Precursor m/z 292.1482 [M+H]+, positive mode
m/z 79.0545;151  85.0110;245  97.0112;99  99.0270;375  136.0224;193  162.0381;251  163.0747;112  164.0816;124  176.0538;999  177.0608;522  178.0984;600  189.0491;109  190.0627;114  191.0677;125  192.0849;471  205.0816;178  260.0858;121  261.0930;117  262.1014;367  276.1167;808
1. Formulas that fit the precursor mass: C15H21N3OS (+1.3 ppm), C14H23ClFNO2 (+2.7 ppm), C13H23FNO3P (+3.3 ppm), C17H22ClNO (+6.6 ppm), C17H19F2NO (-8.7 ppm); 21 CHNOPSFCl formulas within 10 ppm
2. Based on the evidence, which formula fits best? C15H21N3OS
3. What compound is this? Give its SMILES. CCc1n[nH]c(=O)c(-c2nc(C(C)(C)C)cs2)c1CC
4. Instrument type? Bruker timsTOF Pro 2
5. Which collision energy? 60 eV
6. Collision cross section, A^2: 167.1
